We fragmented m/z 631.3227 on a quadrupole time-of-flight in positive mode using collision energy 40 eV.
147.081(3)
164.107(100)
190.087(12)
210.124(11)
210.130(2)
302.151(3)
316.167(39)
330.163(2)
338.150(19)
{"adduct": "[2M+H]+", "neutral_mass": "315.1583", "formula": "C17H21N3O3", "fragments": "316.167 C17H22N3O3+; 190.087 C11H12NO2+; 164.107 C10H14NO+", "groups": "urea; benzene ring", "smiles": "C(Cc1cc(C)no1)NC(=O)N1Cc2ccccc2OCC1C"}
